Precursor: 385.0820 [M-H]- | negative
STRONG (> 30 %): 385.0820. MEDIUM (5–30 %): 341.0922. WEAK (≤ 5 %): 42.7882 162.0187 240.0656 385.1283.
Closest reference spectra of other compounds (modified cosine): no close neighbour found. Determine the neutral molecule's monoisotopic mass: 386.0903. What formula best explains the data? C22H14N2O5. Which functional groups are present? carboxylic acid; amide; imide; benzene ring. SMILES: O=C(O)c1cccc(NC(=O)c2ccc3c(c2)C(=O)N(c2ccccc2)C3=O)c1. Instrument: Orbitrap ID-X. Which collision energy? NCE 20%.
